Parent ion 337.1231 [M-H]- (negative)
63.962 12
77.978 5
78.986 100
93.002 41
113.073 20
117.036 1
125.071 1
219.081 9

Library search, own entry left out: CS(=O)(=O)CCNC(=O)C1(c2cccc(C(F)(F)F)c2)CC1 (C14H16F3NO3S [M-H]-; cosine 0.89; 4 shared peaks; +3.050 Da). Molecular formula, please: C16H22N2O4S. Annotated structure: CS(=O)(=O)CCNC(=O)C1CCCN1C(=O)Cc1ccccc1. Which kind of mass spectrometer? Bruker timsTOF Pro 2. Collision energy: 40 eV. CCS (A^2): 180.3.
